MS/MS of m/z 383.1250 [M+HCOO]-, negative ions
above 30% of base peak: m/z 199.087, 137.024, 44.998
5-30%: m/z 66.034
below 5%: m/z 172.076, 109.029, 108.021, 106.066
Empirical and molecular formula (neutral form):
C19H18N2O4
Report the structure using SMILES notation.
Cc1ccccc1NC(=O)NCC#CCOc1ccc2c(c1)OCO2
Instrument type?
Orbitrap ID-X
Energy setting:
NCE 20%
